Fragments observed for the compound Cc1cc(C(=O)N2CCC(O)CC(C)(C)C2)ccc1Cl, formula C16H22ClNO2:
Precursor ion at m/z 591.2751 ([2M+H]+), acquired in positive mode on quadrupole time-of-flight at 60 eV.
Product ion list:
INTENSE at m/z 153.0106 [C8H6ClO+].
MODERATE at m/z 126.1298 278.1306 [C16H21ClNO+] 296.1412 [C16H23ClNO2+].
FAINT at m/z 186.0666.
Collision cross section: 241.4
